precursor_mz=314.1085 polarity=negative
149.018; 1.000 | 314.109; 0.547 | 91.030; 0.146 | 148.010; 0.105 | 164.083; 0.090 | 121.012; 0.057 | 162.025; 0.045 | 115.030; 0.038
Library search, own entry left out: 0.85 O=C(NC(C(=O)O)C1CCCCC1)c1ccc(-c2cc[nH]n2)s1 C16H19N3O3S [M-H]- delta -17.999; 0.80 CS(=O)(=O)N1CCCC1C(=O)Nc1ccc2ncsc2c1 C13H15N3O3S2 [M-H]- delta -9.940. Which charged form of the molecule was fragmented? [M-H]-. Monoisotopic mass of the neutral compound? 315.1154. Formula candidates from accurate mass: C15H17N5OS (+1.3 ppm), C12H24ClFNO3P (-2.7 ppm), C7H13F4N9O (-6.8 ppm); 42 CHNOPSFCl formulas within 10 ppm. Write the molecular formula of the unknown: C15H17N5OS. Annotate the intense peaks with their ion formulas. 164.083 C8H10N3O-, 149.018 C7H5N2S-, 148.010 C7H4N2S-, 91.030 C5H3N2-. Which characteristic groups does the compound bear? amide, thiophene, pyrazole. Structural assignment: C(CNC(=O)c1ccc(-c2cc[nH]n2)s1)c1c(C)n[nH]c1C. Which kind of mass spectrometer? Bruker timsTOF Pro 2. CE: 20/40/60 eV combined. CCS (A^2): 178.3.
